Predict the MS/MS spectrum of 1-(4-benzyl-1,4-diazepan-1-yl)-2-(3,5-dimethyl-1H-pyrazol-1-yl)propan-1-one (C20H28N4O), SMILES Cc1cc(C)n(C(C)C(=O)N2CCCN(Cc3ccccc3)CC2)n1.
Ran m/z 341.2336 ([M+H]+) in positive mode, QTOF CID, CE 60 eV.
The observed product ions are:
mz,intensity
123.0920,100
91.0546,85
98.0843,9
82.0662,6
97.0766,6
95.0609,4
80.0498,3
